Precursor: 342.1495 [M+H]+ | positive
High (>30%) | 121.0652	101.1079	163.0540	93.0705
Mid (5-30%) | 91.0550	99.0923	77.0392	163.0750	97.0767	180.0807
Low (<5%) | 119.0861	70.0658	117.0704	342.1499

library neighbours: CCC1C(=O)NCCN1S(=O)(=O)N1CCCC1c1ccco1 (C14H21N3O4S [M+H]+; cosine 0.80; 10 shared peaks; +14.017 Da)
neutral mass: 341.1409
formula: C15H23N3O4S
precursor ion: C15H24N3O4S+
fragments: 121.0652 C8H9O+, 101.1079 C5H13N2+, 93.0705 C7H9+
diagnostic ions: 91.0550 = benzyl/tropylium, 77.0392 = phenyl
smiles: c1(C)ccc(C(CC(=O)O)NS(=O)(=O)N2CCN(C)CC2)cc1
instrument: Bruker timsTOF Pro 2
collision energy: stepped 20/40/60 eV
ccs: 180.2
